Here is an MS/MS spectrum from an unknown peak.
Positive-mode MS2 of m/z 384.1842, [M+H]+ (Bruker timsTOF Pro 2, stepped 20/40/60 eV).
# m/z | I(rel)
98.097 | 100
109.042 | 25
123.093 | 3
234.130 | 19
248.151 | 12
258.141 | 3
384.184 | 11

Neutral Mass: 383.1758
Precursor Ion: C20H23FN5O2+
Fragments: 234.130 C14H17FNO+; 98.097 C6H12N+
Formula: C20H22FN5O2
Rdbe: 12
Groups: amide, benzene ring, pyrazole, aryl fluoride
Smiles: Cn1cc(-c2nc(C3CCCCCN3C(=O)Cc3cccc(F)c3)no2)cn1
Name: 2-(3-fluorophenyl)-1-{2-[5-(1-methyl-1H-pyrazol-4-yl)-1,2,4-oxadiazol-3-yl]azepan-1-yl}ethan-1-one
